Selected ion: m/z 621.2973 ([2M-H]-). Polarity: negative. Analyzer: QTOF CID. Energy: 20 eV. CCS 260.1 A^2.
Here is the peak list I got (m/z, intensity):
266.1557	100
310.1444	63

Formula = C19H21NO3
Rdbe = 10
Name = 2-{3-[2-(propan-2-yl)benzamido]phenyl}propanoic acid
Smiles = CC(C)c1ccccc1C(=O)Nc1cccc(C(C)C(=O)O)c1
